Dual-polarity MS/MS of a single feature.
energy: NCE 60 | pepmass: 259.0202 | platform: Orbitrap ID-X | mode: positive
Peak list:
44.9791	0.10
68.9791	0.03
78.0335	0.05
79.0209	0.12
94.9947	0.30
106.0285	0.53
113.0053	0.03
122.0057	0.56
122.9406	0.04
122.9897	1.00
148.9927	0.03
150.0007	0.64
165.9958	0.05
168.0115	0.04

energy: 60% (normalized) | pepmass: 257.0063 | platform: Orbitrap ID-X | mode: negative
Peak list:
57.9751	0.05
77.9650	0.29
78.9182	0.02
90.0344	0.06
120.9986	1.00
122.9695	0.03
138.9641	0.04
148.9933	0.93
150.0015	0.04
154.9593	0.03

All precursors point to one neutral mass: 258.0129 from 259.0202 as [M+H]+, 258.0136 from 257.0063 as [M-H]-.
Molecular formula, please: C9H10N2O3S2
Which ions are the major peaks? from the [M-H]- precursor, 150.0015 C7H4NOS-; 120.9986 C6H3NS-; 77.9650 NO2S-
Which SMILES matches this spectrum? CCOc1ccc2nc(S(N)(=O)=O)sc2c1
Name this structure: ethoxzolamide
